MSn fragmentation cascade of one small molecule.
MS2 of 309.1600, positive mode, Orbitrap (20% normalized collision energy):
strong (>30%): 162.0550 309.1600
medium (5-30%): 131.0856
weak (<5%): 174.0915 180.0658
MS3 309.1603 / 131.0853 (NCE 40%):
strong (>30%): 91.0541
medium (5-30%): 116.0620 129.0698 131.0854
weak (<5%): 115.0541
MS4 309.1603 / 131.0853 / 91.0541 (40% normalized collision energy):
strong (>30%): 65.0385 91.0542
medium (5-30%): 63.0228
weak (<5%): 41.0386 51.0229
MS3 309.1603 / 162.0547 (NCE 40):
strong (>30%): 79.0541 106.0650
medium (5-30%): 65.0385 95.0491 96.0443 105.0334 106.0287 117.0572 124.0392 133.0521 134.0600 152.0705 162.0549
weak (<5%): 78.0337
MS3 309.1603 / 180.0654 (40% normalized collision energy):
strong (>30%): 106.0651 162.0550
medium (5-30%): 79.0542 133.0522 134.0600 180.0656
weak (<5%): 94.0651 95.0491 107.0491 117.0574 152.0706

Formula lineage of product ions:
C19H21N2O2+, minus C9H10N2O2 gives C10H11+, minus C3H4 gives C7H7+
C19H21N2O2+, minus C10H13N gives C9H8NO2+
adduct: [M+H]+
formula: C19H20N2O2
smiles: c1ccc(C2CCN(C(=O)c3cccc4c3OCCN4)C2)cc1
